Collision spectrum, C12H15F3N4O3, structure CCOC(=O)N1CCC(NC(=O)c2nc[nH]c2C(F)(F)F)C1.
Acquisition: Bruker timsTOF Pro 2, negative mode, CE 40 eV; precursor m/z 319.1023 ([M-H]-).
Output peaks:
mz = [135.017,138.011,170.036,178.042,185.047,186.030,187.062,207.069,213.042]
int = [10.9,100.0,2.2,2.5,2.1,3.0,12.3,4.7,4.4]
label = ["C4H2F3N2-","C5HFN3O-","","C8H5FN3O-","C9H5N4O-","C9H4N3O2-","C9H7N4O-","C9H8FN4O-",""]
Collision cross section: 174.9
